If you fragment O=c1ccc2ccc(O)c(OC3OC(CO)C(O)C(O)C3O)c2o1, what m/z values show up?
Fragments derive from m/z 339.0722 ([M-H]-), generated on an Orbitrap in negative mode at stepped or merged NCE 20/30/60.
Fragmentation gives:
<mz_values>93.0344 105.0344 121.0294 123.0450 133.0294 149.0244 177.0190 339.0700</mz_values>
<intensity_values>3.1 2.9 4.9 3.7 6.4 5.6 100.0 5.0</intensity_values>
<annotation>"" "" "" "" "C8H5O2-" "C8H5O3-" "C9H5O4-" ""</annotation>
